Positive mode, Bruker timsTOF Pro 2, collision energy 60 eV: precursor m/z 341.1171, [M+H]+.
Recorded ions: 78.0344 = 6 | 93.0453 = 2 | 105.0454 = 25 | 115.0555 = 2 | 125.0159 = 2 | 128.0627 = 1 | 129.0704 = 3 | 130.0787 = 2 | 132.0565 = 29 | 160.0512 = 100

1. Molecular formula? C18H17ClN4O
2. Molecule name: 5-methyl-N-[(1r,3r)-3-(3-chlorophenyl)cyclobutyl]pyrazolo[1,5-a]pyrimidine-3-carboxamide
3. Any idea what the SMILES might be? Cc1ccn2ncc(C(=O)NC3CC(c4cccc(Cl)c4)C3)c2n1
